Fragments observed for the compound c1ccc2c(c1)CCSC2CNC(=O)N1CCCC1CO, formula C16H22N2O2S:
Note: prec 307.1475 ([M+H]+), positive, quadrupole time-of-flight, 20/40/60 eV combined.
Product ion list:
tall (30-100%): m/z 102.0915 [C5H12NO+] 128.0674 129.0701 [C10H9+] 163.0579 [C10H11S+]
medium (5-30%): m/z 84.0807 [C5H10N+] 85.0644 [C5H9O+] 165.0553 307.1479 [C16H23N2O2S+]
short (0-5%): m/z 67.0540 [C5H7+] 100.0758 [C5H10NO+] 111.0438 [C6H7O2+] 115.0542 [C9H7+] 117.0700 [C9H9+] 127.0546 [C10H7+] 135.0265 [C8H7S+]
